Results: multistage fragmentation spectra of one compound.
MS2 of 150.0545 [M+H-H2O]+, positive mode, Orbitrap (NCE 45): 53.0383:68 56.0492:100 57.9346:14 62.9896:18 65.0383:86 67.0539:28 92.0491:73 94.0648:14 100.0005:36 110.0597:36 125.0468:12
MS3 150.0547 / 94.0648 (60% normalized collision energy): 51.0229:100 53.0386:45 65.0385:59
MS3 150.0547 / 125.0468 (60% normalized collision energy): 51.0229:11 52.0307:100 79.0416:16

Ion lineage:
C8H8NO2+, minus C2O2 gives C6H8N+
C8H8NO2+, minus C2H gives C6H7NO2+
- Which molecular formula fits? C8H9NO3
- Structure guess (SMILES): Cc1ccc(C(=O)O)c(=O)n1C
